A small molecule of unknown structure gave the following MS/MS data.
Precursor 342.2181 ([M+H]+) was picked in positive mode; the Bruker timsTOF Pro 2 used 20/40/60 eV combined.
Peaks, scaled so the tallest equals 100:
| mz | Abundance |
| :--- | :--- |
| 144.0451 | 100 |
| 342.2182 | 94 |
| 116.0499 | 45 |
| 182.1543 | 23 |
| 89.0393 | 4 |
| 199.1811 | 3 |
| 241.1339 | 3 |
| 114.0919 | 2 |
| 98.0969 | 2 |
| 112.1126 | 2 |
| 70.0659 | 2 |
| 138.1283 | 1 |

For [M+H]+ the neutral molecule weighs 342.2181 - 1.0073 = 341.2108.
A 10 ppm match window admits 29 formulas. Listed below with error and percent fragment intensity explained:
C12H29ClFN7O +0.6 ppm, 61%
C11H29FN7O2P +1.1 ppm, 73%
C20H27N3O2 +1.5 ppm, 100%
C15H28ClN7 +4.0 ppm, 61%
C20H27N3O2 (+1.5 ppm, RDBE 9) gives the best fit to the product ions.
Fragment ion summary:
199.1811 C11H23N2O+, loss of C9H5NO
182.1543 C11H20NO+, loss of C9H8N2O
144.0451 C9H6NO+, loss of C11H22N2O
116.0499 C8H6N+, loss of C12H22N2O2
Q: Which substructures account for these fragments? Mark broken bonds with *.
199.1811 *NC1CCN(CC2CCCO2)CC1C
182.1543 *C1CCN(CC2CCCO2)CC1C
144.0451 *C(=O)c1ccc2cc[nH]c2c1
116.0499 *c1ccc2cc[nH]c2c1
Best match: N-{3-methyl-1-[(oxolan-2-yl)methyl]piperidin-4-yl}-1H-indole-6-carboxamide (C20H27N3O2), SMILES c1c[nH]c2cc(C(=O)NC3CCN(CC4CCCO4)CC3C)ccc12
